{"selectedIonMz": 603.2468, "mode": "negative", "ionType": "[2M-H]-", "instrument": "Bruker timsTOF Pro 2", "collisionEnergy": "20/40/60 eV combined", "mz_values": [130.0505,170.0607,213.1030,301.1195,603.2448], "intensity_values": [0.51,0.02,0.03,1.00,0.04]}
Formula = C16H18N2O4
Rdbe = 9
Groups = carboxylic acid, amide, benzene ring, indole, morpholine
Smiles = Cc1cccc2c(CC(=O)N3CCOC(C(=O)O)C3)c[nH]c12
